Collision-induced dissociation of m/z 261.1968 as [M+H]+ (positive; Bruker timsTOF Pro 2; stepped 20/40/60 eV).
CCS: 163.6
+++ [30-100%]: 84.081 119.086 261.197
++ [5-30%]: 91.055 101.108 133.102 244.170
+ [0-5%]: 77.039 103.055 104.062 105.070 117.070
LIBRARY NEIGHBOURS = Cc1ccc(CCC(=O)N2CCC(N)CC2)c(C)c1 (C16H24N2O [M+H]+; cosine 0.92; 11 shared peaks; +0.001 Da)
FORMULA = C16H24N2O
NEUTRAL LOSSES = H3N (ammonia) to 244.170
SMILES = Cc1ccc(CCC(=O)NC2CCCNC2)c(C)c1
